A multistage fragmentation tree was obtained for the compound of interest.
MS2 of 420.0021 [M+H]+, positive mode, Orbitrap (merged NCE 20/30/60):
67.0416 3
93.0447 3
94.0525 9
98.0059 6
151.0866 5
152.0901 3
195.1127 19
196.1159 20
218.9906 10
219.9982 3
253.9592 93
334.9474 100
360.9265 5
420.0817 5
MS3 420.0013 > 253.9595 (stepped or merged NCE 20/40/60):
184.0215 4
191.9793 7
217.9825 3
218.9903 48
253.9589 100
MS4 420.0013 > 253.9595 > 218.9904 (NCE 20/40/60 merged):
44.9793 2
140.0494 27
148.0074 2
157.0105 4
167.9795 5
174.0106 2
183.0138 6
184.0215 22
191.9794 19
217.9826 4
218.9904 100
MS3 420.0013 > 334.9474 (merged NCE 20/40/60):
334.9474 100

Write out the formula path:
C15H16Cl2N3O3S2+ -(C4H10N2O3S)-> C11H6Cl2NS+ -(Cl)-> C11H6ClNS+
C15H16Cl2N3O3S2+ -(C4H7NO)-> C11H9Cl2N2O2S2+
What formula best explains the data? C15H15Cl2N3O3S2
What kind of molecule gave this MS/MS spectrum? Organosulfur compounds > Thioethers > Aryl thioethers
Molecular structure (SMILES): CCCNC(=O)NS(=O)(=O)c1cnccc1Sc1ccc(Cl)c(Cl)c1
